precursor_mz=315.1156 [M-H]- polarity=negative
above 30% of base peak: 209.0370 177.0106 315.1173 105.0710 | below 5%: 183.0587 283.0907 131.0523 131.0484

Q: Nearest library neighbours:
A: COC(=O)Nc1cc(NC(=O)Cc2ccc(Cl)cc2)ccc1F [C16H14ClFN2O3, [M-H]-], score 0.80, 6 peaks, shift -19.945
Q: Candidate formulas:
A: C17H17FN2O3 (+1.8 ppm), C15H22FO4P (-3.5 ppm), C15H14F2N6 (-6.1 ppm), C13H26Cl2O4 (+6.5 ppm), C14H21FN2O3S (-8.9 ppm); 52 CHNOPSFCl formulas within 10 ppm
Q: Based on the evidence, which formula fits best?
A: C17H17FN2O3
Q: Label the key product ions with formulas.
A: 209.0370 C9H6FN2O3-; 183.0587 C8H8FN2O2-; 177.0106 C8H2FN2O2-; 105.0710 C8H9-
Q: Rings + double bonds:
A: 10
Q: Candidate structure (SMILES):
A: COC(=O)Nc1cc(NC(=O)Cc2ccccc2C)ccc1F
Q: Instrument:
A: Bruker timsTOF Pro 2
Q: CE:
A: 20/40/60 eV combined
Q: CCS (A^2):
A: 179.1
